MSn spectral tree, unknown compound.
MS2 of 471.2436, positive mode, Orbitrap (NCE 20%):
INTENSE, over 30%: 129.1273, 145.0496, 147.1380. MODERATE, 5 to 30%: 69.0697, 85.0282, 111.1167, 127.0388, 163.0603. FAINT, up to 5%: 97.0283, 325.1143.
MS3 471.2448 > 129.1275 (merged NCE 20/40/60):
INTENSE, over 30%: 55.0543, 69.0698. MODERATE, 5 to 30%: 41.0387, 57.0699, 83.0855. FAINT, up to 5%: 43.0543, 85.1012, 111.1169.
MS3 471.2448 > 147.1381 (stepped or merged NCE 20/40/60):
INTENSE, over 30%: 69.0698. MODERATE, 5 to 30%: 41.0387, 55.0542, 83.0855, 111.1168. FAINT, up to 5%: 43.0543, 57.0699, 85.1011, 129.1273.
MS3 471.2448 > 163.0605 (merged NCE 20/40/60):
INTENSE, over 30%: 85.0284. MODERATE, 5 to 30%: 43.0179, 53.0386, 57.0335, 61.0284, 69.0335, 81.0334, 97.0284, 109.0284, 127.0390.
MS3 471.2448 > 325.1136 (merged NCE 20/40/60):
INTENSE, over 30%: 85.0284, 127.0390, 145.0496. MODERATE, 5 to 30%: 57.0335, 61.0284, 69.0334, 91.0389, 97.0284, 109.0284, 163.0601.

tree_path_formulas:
C20H39O12+ -(C12H22O11)-> C8H17O+
C20H39O12+ -(C12H20O10)-> C8H19O2+
C20H39O12+ -(C14H28O7)-> C6H11O5+
C20H39O12+ -(C8H18O2)-> C12H21O10+
Q: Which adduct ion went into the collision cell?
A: [M+H]+
Q: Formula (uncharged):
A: C20H38O12
Q: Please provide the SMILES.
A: CC(C)CCC(O)CCOC1OC(CO)C(O)C(O)C1OC1OC(CO)C(O)C(O)C1O
